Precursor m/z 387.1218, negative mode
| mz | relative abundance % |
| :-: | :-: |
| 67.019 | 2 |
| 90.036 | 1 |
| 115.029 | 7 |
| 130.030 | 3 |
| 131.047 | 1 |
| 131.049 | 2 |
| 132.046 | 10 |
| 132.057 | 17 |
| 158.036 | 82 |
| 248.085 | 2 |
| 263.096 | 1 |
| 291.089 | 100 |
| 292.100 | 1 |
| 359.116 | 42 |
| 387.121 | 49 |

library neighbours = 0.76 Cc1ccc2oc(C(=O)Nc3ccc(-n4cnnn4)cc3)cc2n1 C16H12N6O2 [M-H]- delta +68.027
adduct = [M-H]-
neutral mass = 388.1284
formula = C20H16N6O3
precursor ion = C20H15N6O3-
smiles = c1(-n2cnnn2)cccc(NC(=O)c2ccc(C)c(NC(=O)c3ccco3)c2)c1
instrument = Bruker timsTOF Pro 2
collision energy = 20/40/60 eV combined
ccs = 202.1
